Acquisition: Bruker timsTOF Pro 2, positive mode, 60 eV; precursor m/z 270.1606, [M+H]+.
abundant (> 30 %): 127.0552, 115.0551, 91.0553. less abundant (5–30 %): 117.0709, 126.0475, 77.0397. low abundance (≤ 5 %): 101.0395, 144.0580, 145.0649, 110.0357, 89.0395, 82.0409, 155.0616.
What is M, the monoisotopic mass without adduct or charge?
269.1528
Formulas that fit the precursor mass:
C16H19N3O (+1.9 ppm), C14H24NO2P (-4.2 ppm), C11H25FNO3P (-8.5 ppm); 11 CHNOPSFCl formulas within 10 ppm
State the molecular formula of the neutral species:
C16H19N3O
Which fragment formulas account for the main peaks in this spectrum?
127.0552 C10H7+, 115.0551 C9H7+, 91.0553 C7H7+
Diagnostic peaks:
91.0553 = benzyl/tropylium; 77.0397 = phenyl
Annotated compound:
2-phenyl-N-[1-(propan-2-yl)-1H-pyrazol-4-yl]cyclopropane-1-carboxamide
What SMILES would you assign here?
CC(C)n1cc(NC(=O)C2CC2c2ccccc2)cn1
